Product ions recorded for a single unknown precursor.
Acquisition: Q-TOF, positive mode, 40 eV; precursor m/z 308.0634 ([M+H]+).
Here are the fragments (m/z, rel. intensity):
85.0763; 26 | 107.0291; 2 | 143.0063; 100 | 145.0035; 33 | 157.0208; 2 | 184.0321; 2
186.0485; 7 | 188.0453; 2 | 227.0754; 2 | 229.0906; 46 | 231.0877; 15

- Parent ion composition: C11H16ClFN3O2S+
- Top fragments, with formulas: 229.0906 C11H15ClFN2+; 143.0063 C7H5ClF+; 85.0763 C4H9N2+
- Which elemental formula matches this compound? C11H15ClFN3O2S
- What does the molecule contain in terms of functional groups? tertiary amine, sulfonamide, benzene ring, piperazine, aryl fluoride, aryl chloride
- Which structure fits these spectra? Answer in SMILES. NS(=O)(=O)N1CCN(Cc2cc(F)ccc2Cl)CC1
